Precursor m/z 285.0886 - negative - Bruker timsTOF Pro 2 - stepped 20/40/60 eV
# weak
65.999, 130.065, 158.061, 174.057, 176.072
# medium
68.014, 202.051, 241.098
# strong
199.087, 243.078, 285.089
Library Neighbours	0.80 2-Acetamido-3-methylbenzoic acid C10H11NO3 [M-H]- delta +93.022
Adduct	[M-H]-
Neutral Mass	286.0954
Candidate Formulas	C15H14N2O4 (+1.8 ppm), C11H18F3O3P (+4.6 ppm), C10H14F4N2O3 (+6.4 ppm), C15H17ClF2O (+8.0 ppm); 40 CHNOPSFCl formulas within 10 ppm
Formula	C15H14N2O4
Precursor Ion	C15H13N2O4-
Fragments	243.078 C13H11N2O3-, 241.098 C14H13N2O2-, 202.051 C11H8NO3-, 199.087 C12H11N2O-, 158.061 C10H8NO-, 68.014 C3H2NO-
Groups	carboxylic acid; amide; benzene ring
Smiles	O=C(O)c1ccc2c(c1)CN(C(=O)Cc1ccon1)CC2
